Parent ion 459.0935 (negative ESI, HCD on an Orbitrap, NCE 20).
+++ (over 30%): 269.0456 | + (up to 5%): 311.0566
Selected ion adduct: [M-H]-
Candidate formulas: C22H20O11 (+0.5 ppm), C26H21ClN2O2S (-1.0 ppm), C24H15ClF2N6 (-1.5 ppm); 200 CHNOPSFCl formulas within 5 ppm
What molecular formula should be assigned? C22H20O11
MS2 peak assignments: 269.0456 C15H9O5-
Natural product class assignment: Shikimates and Phenylpropanoids > Flavonoids > Flavones
Translate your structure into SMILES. COC(=O)C1OC(Oc2cc3oc(-c4ccccc4)cc(=O)c3c(O)c2O)C(O)C(O)C1O
Compound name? Baicalin methyl ester
Organism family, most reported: Lamiaceae
